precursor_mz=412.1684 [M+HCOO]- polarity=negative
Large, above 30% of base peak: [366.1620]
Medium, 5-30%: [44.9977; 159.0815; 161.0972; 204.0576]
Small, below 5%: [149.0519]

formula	C21H22FN3O2
precursor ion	C22H23FN3O4-
fragments	366.1620 C21H21FN3O2-, 204.0576 C10H7FN3O-, 161.0972 C11H13O-
smiles	C1COCCC1(C(=O)NCc1nc2cc(F)ccc2n1C)c1ccccc1
instrument	Orbitrap ID-X, MSn scans merged into one pseudo-MS2
collision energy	NCE 15/20/40/60 merged
